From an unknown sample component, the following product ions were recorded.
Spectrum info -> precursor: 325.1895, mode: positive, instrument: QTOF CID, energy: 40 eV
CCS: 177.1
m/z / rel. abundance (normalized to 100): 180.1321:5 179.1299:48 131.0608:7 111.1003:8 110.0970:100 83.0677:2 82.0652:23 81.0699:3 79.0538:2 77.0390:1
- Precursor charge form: [M+H]+
- Enter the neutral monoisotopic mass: 324.1811
- Which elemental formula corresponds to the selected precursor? C16H21N8+
- What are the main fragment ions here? 179.1299 C9H15N4+; 110.0970 C7H12N+; 82.0652 C5H8N+
- The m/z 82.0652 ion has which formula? C5H8N+
- What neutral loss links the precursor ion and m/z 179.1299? C7H6N4
- Which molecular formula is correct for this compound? C16H20N8
- Note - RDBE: 11
- Which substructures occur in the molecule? tertiary amine; benzene ring; piperidine
- Compound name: 1-[(1-phenyl-1H-1,2,3,4-tetrazol-5-yl)methyl]-2-[(1H-1,2,4-triazol-1-yl)methyl]piperidine
- Structure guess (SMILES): c1(-n2nnnc2CN2CCCCC2Cn2cncn2)ccccc1
